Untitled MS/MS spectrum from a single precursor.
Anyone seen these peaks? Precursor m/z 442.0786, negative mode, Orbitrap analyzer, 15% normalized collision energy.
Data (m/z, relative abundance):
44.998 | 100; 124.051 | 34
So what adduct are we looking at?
[M+HCOO]-
Any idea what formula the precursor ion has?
C19H16ClF3N3O4-
Anyone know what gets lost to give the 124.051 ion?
C14H10ClF3O3
What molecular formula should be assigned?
C18H15ClF3N3O2
What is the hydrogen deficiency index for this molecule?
11
Structural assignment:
CC(O)(Cn1cncn1)c1ccc(Oc2ccc(Cl)cc2)cc1C(F)(F)F
Title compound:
Mefentrifluconazole
